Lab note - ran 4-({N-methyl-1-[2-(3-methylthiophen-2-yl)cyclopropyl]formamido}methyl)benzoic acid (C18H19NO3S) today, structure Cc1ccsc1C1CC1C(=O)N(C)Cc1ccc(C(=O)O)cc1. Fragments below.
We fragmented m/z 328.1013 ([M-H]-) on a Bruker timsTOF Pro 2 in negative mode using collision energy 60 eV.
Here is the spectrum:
m/e | relative abundance | Ion
70.997 | 15 | 
77.041 | 16 | C6H5-
82.996 | 6 | C4H3S-
96.004 | 39 | C5H4S-
97.012 | 100 | C5H5S-
109.012 | 96 | C6H5S-
122.019 | 17 | C7H6S-
135.027 | 70 | C8H7S-
137.042 | 97 | C8H9S-
147.997 | 9 | C8H4OS-
163.022 | 13 | C9H7OS-
179.040 | 12 | C9H9NOS-
Collision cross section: 181.5
